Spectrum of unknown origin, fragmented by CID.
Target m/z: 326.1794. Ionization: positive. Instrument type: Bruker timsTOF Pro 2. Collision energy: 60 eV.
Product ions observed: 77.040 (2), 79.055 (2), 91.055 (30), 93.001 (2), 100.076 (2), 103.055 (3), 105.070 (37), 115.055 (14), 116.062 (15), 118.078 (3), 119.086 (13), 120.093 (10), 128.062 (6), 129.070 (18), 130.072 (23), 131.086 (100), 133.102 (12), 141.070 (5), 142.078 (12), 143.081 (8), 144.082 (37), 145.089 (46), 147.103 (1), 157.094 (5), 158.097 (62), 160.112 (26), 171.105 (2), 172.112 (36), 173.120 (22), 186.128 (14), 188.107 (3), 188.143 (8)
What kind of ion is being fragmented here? [M+H]+. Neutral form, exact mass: 325.1712. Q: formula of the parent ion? C17H28NO3S+. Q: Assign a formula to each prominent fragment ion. 158.097 C11H12N+, 145.089 C10H11N+, 144.082 C10H10N+, 131.086 C10H11+, 105.070 C8H9+. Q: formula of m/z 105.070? C8H9+. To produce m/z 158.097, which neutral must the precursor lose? C6H16O3S. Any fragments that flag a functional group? 91.055 = benzyl/tropylium. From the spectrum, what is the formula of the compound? C17H27NO3S. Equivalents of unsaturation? 5. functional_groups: tertiary amine, benzene ring, morpholine. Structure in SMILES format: Cc1ccc(C2CN(CCS(=O)(=O)C(C)C)CCO2)c(C)c1.
